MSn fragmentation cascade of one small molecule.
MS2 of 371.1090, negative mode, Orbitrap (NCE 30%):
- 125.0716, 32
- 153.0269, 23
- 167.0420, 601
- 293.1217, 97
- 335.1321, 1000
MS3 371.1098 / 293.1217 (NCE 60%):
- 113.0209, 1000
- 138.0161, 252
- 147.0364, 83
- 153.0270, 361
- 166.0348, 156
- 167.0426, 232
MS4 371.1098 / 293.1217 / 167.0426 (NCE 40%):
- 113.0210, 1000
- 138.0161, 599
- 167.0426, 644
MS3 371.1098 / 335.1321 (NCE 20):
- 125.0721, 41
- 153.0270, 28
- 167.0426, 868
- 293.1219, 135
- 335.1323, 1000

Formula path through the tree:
C16H18ClF2N4O2-, minus C2H3ClO gives C14H15F2N4O-, minus C6H10N2O gives C8H5F2N2-
C16H18ClF2N4O2-, minus ClH gives C16H17F2N4O2-
Ionized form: [M+Cl]-
What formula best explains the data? C16H18F2N4O2
Assigned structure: CC(=O)N1CCC(NC(=O)Cn2cnc3cc(F)c(F)cc32)CC1
